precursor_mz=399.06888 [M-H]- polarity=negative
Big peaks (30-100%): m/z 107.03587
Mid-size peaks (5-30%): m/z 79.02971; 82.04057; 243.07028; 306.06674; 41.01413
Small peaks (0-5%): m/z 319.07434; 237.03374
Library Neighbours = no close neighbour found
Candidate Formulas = C19H17ClN4O2S (+0.2 ppm), C13H24ClF3O4S2 (+1.2 ppm), C15H20Cl2F2N2O4 (-1.7 ppm), C11H20F4N2O5S2 (+2.9 ppm); 123 CHNOPSFCl formulas within 5 ppm
Formula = C19H17ClN4O2S
Precursor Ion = C19H16ClN4O2S-
Groups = carboxylic acid, benzene ring, thiophene, aryl chloride
Smiles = Cc1sc2c(c1C)C(c1ccc(Cl)cc1)=NC(CC(=O)O)c1nnc(C)n1-2
Instrument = Orbitrap ID-X
Collision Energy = 60% (normalized)
